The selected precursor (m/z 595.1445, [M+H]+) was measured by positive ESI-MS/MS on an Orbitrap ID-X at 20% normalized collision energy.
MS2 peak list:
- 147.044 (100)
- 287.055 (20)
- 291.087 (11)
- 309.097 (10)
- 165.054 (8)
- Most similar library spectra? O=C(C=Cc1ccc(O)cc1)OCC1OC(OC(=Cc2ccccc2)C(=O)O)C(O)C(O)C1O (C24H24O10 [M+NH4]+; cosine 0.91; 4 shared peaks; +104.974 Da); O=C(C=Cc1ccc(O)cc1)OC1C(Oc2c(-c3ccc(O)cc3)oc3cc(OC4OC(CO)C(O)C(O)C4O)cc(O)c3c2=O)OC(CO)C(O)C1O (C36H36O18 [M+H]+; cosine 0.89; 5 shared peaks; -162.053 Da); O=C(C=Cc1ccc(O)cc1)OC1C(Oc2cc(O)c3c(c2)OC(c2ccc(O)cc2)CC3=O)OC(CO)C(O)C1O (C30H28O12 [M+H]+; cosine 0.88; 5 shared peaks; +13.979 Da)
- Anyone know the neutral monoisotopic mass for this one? 594.1373
- Formula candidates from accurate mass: C30H26O13 (-0.2 ppm), C19H36ClF4N2O6PS2 (-0.8 ppm), C20H28Cl2F4N6O6 (-1.9 ppm), C24H27F4N2O9P (-3.0 ppm), C35H25ClF2N2OS (+4.7 ppm); 475 CHNOPSFCl formulas within 5 ppm
- Deduce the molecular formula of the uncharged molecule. C30H26O13
- For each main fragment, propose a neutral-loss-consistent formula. 309.097 C15H17O7+; 291.087 C15H15O6+; 287.055 C15H11O6+; 165.054 C9H9O3+; 147.044 C9H7O2+
- Class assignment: Phenylpropanoids and polyketides > Flavonoids > Flavonoid glycosides
- Translate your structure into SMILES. O=C(C=Cc1ccc(O)cc1)OCC1OC(Oc2c(-c3ccc(O)cc3)oc3cc(O)cc(O)c3c2=O)C(O)C(O)C1O
- So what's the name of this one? Tiliroside
- Which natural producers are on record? Quercus ilex, Phlomoides spectabilis, Pteridium aquilinum, Platanus orientalis and 42 more
